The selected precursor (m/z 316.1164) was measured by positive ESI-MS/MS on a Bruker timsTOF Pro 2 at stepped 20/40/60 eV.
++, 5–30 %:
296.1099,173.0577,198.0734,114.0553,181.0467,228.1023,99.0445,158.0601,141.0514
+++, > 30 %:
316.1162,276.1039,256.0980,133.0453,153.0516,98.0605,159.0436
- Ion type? [M+H]+
- What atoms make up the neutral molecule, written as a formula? C15H16F3NO3
- Which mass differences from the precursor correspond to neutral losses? FH (hydrogen fluoride) to 296.1099
- Structure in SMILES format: O=C(CCc1cccc(C(F)(F)F)c1)NC1CC(C(=O)O)C1
